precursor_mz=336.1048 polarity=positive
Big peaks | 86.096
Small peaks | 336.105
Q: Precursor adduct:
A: [M+H]+
Q: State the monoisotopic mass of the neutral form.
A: 335.0971
Q: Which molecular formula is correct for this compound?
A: C15H18ClN5S
Q: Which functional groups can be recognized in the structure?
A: tertiary amine, benzene ring, aryl chloride
Q: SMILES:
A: CCN(CC)Cc1nnc2sc(Cc3ccc(Cl)cc3)nn12
Q: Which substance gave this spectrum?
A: N-{[6-(4-chlorobenzyl)[1,2,4]triazolo[3,4-b][1,3,4]thiadiazol-3-yl]methyl}-N-ethylethanamine
Q: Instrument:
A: Orbitrap ID-X
Q: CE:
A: 20% (normalized)
